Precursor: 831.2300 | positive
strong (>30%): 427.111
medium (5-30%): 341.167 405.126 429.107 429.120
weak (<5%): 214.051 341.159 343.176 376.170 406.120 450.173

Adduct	[2M+Na]+
Neutral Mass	404.1195
Formula	C23H20N2O3S
Smiles	O=S(=O)(Cc1noc2ccccc12)N1CCc2ccccc2C1c1ccccc1
Instrument	Bruker timsTOF Pro 2
Collision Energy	40 eV
Ccs	268.2
